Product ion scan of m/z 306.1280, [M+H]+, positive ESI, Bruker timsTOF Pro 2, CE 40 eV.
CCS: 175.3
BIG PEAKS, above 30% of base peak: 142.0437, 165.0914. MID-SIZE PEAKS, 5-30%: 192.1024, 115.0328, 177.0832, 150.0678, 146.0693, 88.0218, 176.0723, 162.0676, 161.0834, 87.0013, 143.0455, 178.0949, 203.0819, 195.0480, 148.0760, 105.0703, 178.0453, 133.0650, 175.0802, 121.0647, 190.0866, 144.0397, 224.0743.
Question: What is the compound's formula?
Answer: C15H19N3O2S
Question: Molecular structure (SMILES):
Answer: CCc1nsc(N2CCc3cc(OC)c(OC)cc3C2)n1
